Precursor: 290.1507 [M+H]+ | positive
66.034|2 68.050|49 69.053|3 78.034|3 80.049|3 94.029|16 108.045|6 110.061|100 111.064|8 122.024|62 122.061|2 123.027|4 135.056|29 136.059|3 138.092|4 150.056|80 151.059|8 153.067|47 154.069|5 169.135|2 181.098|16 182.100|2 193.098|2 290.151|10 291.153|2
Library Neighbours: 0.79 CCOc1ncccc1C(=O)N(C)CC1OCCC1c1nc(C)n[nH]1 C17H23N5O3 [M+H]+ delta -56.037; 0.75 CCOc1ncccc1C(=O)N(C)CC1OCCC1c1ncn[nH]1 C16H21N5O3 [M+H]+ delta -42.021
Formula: C15H19N3O3
Smiles: CCOc1ncccc1C(=O)N(C)Cc1c(C)noc1C
Instrument: Bruker timsTOF Pro 2
Collision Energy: 20/40/60 eV combined
Ccs: 165.8
